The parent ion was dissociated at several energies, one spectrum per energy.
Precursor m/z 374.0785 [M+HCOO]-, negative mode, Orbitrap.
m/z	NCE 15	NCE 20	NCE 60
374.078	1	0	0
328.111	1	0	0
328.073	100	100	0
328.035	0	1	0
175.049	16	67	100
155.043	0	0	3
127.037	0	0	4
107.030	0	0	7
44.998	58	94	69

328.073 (C14H13F3N3OS-) is most intense at low collision energy but is overtaken by 175.049 (C7H6F3N2-) at high collision energy.
Give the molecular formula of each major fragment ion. 328.073 C14H13F3N3OS-; 175.049 C7H6F3N2-. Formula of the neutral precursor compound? C14H14F3N3OS. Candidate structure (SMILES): O=C(NCCn1nc(C(F)(F)F)cc1C1CC1)c1ccsc1.
